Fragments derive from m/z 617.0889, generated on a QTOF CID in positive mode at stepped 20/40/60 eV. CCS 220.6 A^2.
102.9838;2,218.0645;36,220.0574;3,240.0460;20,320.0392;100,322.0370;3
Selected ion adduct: [2M+Na]+
Elemental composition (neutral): C13H15NO3S2
What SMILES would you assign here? CC(C)(c1nc(-c2ccc(O)cc2)cs1)S(C)(=O)=O
Name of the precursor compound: 4-[2-(2-methanesulfonylpropan-2-yl)-1,3-thiazol-4-yl]phenol
